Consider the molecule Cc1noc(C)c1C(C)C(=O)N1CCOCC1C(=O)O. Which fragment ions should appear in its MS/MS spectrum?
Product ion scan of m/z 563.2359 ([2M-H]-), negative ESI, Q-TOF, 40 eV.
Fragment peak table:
| m/z | rel. int. |
|---|---|
| 168.0676 | 100 |
| 281.1148 | 37 |
| 130.0509 | 14 |
| 127.0397 | 8 |
| 237.1242 | 6 |
| 83.0526 | 6 |
| 109.0300 | 4 |
| 150.0567 | 3 |
| 196.1007 | 2 |
CCS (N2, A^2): 226.7
